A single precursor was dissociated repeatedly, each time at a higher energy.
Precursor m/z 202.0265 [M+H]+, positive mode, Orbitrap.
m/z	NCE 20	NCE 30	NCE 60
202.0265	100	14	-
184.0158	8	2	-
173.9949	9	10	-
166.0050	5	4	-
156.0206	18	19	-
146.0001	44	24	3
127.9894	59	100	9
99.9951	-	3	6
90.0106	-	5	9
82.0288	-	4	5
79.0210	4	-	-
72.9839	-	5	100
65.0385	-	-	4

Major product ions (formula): 156.0206 C7H7ClNO+, 146.0001 C5H5ClNO2+, 127.9894 C5H3ClNO+. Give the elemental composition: C8H8ClNO3. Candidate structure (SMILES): CCOc1ccc(Cl)c(C(=O)O)n1.
